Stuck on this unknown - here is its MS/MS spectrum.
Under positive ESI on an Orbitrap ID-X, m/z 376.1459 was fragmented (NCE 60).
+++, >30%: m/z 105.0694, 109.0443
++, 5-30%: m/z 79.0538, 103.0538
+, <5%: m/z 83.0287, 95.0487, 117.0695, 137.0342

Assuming [M+H]+, what neutral mass results? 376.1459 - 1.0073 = 375.1386 Da.
Of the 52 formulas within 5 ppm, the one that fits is C22H18FN3O2 (+0.8 ppm, RDBE 15).
Explained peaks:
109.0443 C7H6F+, loss of C15H13N3O2; fluorobenzyl
105.0694 C8H9+, loss of C14H10FN3O2
103.0538 C8H7+, loss of C14H12FN3O2
79.0538 C6H7+, loss of C16H12FN3O2
Correct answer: c1ccnc2c(=O)n(CCc3ccccc3)c(=O)n(Cc3ccccc3F)c12 with formula C22H18FN3O2
